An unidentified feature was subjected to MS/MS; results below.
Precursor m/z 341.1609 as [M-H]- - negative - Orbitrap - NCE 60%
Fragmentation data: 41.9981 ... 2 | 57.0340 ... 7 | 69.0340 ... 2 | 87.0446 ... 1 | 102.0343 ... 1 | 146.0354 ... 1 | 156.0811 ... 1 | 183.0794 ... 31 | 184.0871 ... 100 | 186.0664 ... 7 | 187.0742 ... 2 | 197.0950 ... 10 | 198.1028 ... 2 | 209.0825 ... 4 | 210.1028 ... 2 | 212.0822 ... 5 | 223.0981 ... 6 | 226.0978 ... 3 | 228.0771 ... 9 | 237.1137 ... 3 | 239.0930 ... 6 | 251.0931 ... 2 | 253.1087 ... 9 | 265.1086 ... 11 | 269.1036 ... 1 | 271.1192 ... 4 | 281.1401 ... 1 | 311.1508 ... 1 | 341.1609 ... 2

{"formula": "C18H22N4O3", "smiles": "O=C(c1ccc(-c2n[nH]c(C3CC3)n2)cc1)N1CCOCC1CCO"}
